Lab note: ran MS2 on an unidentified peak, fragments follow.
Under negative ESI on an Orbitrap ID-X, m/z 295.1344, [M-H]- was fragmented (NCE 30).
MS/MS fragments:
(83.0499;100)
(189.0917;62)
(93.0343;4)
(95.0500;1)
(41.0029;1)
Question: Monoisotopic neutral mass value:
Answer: 296.1412
Question: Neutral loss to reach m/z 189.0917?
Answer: C7H6O
Question: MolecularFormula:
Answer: C19H20O3
Question: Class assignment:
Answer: Phenylpropanoids and polyketides > Diarylheptanoids > Linear diarylheptanoids
Question: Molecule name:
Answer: Platyphyllenone
Question: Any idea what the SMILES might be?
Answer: O=C(C=CCCc1ccc(O)cc1)CCc1ccc(O)cc1
Question: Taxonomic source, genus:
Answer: Alnus
